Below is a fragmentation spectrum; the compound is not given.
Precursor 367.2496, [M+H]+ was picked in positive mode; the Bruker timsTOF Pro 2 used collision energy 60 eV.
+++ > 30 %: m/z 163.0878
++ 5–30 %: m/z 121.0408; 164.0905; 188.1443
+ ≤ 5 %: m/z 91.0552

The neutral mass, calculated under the [M+H]+ assumption, is 367.2496 - 1.0073 = 366.2423 Da.
27 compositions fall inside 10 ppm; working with C22H30N4O (+1.0 ppm; RDBE 10).
So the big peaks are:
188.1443 C13H18N+, loss of C9H13N3O
163.0878 C9H11N2O+, loss of C13H20N2
121.0408 C6H5N2O+, loss of C16H26N2
91.0552 C7H7+, loss of C15H24N4O; benzyl/tropylium
Fragment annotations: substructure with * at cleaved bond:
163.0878 *C(=O)c1[nH]nc2c1CC(C)CC2
91.0552 *C(*)c1ccccc1
The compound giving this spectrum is 2-[1-(5-methyl-4,5,6,7-tetrahydro-2H-indazole-3-carbonyl)piperidin-4-yl]-2-phenylethan-1-amine, C22H30N4O, SMILES CC1CCc2n[nH]c(C(=O)N3CCC(C(CN)c4ccccc4)CC3)c2C1.
